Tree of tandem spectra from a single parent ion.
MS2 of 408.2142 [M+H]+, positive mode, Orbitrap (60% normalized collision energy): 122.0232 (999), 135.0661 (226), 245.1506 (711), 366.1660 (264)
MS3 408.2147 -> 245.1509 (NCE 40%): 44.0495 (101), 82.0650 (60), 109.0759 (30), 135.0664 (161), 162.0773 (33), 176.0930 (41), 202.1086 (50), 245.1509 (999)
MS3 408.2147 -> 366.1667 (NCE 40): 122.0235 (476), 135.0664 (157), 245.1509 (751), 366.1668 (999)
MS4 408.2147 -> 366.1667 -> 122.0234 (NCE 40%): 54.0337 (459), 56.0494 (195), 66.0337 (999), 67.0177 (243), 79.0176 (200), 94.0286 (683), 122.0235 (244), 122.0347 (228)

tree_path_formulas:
C21H26N7O2+ -(C9H9NO2)-> C12H17N6+
C21H26N7O2+ -(C3H6)-> C18H20N7O2+ -(C12H16N6)-> C6H4NO2+
1. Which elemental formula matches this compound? C21H25N7O2
2. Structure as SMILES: Cc1nnc2ccc(N3CC4CN(C(=O)c5ccc(OC(C)C)nc5)CC4C3)nn12
